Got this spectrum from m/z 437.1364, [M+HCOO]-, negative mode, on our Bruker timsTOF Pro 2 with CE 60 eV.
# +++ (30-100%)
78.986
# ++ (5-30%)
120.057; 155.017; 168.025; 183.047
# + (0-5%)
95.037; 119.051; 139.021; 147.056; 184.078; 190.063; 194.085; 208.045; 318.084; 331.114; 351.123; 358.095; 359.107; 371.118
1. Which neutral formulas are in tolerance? C17H23F3N2O3S (+0.1 ppm), C19H21FN2O6 (-0.4 ppm), C10H23F2N6O6P (-0.7 ppm), C12H24ClF3N6OS (+2.3 ppm), C19H30Cl2O2S (+9.8 ppm); 149 CHNOPSFCl formulas within 10 ppm
2. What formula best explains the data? C17H23F3N2O3S
3. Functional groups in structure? amide, sulfone, tertiary amine, benzene ring, piperidine, trifluoromethyl
4. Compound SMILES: c1cc(C(=O)NC2CCCN(CC(F)(F)F)C2)cc(S(C)(=O)=O)c1CC
